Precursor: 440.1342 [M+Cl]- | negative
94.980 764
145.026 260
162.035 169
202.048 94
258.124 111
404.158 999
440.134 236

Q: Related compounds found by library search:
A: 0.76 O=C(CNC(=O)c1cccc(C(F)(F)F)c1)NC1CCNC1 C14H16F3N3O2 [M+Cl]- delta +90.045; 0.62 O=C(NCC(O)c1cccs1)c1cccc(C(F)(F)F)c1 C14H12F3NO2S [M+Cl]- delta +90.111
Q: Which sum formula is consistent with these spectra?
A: C21H22F3N3O2
Q: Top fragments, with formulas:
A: 404.158 C21H21F3N3O2-, 202.048 C9H7F3NO-, 145.026 C7H4F3-
Q: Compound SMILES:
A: O=C(CNC(=O)c1cccc(C(F)(F)F)c1)NC1CCN(Cc2ccccc2)C1
Q: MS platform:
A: Orbitrap ID-X
Q: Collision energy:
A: NCE 15/20/30/60 merged
